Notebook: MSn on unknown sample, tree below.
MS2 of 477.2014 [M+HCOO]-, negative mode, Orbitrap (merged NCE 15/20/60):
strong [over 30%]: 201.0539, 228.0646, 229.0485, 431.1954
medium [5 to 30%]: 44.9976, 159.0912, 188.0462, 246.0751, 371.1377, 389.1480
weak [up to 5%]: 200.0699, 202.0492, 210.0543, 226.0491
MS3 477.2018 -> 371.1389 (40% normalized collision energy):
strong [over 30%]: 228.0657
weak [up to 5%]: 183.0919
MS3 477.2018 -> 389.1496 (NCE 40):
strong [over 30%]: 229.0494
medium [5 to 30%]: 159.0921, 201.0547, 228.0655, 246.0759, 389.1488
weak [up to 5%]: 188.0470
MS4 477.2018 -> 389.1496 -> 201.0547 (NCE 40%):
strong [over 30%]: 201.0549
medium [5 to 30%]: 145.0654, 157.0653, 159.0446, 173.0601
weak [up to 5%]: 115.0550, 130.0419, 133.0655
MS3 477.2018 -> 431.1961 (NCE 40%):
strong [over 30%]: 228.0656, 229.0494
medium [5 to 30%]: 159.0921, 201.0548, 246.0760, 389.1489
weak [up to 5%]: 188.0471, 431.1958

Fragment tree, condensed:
C27H29N2O6- -(C4H10O3)-> C23H19N2O3-
C27H29N2O6- -(C4H8O2)-> C23H21N2O4- -(C11H12N2O)-> C12H9O3-
C27H29N2O6- -(CH2O2)-> C26H27N2O4-
From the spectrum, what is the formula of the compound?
C26H28N2O4
Chemical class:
Phenylpropanoids and polyketides / Coumarins and derivatives
Candidate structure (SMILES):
Cc1cc(=O)oc2cc(OC(C)C)c(CCC(=O)NCCc3c[nH]c4ccccc34)cc12
